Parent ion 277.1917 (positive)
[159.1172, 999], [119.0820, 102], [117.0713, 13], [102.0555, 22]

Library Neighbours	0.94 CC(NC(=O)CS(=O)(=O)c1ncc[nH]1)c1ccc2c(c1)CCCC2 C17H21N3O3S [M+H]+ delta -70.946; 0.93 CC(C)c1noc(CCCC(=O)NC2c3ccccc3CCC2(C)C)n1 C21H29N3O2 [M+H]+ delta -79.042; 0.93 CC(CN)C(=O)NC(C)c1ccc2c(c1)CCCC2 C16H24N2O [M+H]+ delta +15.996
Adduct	[M+H]+
Formula	C16H24N2O2
Fragments	159.1172 C12H15+; 119.0820 C4H11N2O2+
Smiles	COC(CN)C(=O)NC(C)c1ccc2c(c1)CCCC2
Instrument	Bruker timsTOF Pro 2
Collision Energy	20 eV
Ccs	177.0
